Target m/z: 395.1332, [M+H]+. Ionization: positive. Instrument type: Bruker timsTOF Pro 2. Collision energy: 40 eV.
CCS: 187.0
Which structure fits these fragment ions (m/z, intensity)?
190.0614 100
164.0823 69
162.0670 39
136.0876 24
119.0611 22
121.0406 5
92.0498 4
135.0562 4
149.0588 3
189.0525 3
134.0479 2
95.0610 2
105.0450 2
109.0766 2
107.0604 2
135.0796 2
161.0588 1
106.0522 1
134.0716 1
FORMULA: C18H17F3N4O3
SMILES: N(Cc1cccc(OCC(F)(F)F)c1)C(=O)Nc1cc(-c2ccco2)nn1C
NAME: 3-[3-(furan-2-yl)-1-methyl-1H-pyrazol-5-yl]-1-{[3-(2,2,2-trifluoroethoxy)phenyl]methyl}urea
